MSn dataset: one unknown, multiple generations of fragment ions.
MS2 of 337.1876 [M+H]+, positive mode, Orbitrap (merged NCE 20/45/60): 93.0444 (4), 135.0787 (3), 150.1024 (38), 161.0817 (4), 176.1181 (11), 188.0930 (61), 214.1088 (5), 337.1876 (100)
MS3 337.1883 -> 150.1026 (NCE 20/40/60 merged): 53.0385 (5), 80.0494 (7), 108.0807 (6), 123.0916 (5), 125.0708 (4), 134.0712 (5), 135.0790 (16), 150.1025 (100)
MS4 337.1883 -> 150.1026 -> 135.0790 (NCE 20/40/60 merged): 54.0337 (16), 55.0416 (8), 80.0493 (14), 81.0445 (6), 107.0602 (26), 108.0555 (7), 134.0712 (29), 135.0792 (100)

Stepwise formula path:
C17H21N8+ -(C9H9N5)-> C8H12N3+ -(CH3)-> C7H9N3+
FORMULA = C17H20N8
SMILES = CCc1cnc(N2CCN(c3cc(-n4cccn4)ncn3)CC2)nc1
